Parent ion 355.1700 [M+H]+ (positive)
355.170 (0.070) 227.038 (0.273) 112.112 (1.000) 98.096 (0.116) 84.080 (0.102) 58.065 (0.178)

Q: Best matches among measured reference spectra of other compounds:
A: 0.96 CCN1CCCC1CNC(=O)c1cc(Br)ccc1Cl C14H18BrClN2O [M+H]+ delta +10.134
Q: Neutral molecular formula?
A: C17H26N2O4S
Q: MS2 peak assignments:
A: 227.038 C10H11O4S+, 112.112 C7H14N+, 58.065 C3H8N+
Q: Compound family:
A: Benzene and substituted derivatives / Benzenesulfonyl compounds
Q: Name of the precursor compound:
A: Sultopride
Q: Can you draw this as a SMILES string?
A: CCN1CCCC1CNC(=O)c1cc(S(=O)(=O)CC)ccc1OC
Q: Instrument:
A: Orbitrap ID-X
Q: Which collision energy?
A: NCE 45
